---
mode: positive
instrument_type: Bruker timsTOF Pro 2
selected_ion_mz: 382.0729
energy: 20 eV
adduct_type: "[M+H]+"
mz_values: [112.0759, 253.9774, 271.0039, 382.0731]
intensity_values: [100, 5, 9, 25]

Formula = C17H17Cl2N3O3
Rdbe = 10
Smiles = Cc1oc(-c2ccc(Cl)c(Cl)c2)nc1C(=O)NC1CCN(C)C(=O)C1
Name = 2-(3,4-dichlorophenyl)-5-methyl-N-(1-methyl-2-oxopiperidin-4-yl)-1,3-oxazole-4-carboxamide
